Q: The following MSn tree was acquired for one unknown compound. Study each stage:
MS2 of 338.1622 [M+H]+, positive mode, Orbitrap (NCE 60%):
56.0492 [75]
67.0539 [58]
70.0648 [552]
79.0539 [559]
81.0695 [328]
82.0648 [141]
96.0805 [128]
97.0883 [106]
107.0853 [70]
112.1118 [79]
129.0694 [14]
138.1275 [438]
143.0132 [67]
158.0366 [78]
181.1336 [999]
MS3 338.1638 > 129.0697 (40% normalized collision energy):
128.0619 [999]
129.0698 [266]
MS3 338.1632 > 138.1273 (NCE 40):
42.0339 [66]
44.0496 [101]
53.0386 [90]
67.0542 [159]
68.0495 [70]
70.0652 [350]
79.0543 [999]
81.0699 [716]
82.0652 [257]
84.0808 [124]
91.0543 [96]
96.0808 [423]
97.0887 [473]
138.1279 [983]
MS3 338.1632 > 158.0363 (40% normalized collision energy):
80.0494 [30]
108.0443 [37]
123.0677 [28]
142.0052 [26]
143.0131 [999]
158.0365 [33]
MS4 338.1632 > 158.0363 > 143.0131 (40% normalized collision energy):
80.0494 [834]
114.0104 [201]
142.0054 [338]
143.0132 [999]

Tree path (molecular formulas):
C17H25ClN3O2+ -(C8H9ClN2O2)-> C9H16N+
C17H25ClN3O2+ -(C10H16N2O)-> C7H9ClNO+ -(CH3)-> C6H6ClNO+
- Which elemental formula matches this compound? C17H24ClN3O2
- Please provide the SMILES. COc1ccc(Cl)cc1NC(=O)NC1CC2CCCC(C1)N2C
